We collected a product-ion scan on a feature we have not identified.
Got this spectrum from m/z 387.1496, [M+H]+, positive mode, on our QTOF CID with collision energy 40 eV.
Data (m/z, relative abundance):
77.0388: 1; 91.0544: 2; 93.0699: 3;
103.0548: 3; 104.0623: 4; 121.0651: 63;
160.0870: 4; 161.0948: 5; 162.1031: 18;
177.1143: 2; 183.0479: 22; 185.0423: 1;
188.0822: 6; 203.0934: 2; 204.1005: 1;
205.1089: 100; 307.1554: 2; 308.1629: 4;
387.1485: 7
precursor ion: C19H23N4O3S+
formula: C19H22N4O3S
smiles: Cc1cc(C(=O)NC(C)c2ccc(S(C)(=O)=O)cc2)c2c(C)nn(C)c2n1
